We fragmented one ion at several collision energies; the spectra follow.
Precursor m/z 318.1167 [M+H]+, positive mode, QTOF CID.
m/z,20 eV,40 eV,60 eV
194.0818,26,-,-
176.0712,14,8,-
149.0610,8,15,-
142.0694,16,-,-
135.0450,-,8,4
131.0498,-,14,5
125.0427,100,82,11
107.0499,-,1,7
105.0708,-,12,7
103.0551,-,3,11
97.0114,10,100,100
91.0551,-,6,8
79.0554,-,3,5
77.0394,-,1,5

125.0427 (C7H9S+) dominates at low energy and 97.0114 (C5H5S+) at high energy.
FRAGMENTS: 194.0818 C10H12NO3+, 176.0712 C10H10NO2+, 149.0610 C9H9O2+, 142.0694 C7H12NS+, 131.0498 C9H7O+, 125.0427 C7H9S+, 105.0708 C8H9+, 103.0551 C8H7+
FORMULA: C17H19NO3S
SMILES: O=C(O)c1ccc(CCC(=O)NC(C)Cc2cccs2)cc1
NAME: 4-(2-{[1-(thiophen-2-yl)propan-2-yl]carbamoyl}ethyl)benzoic acid
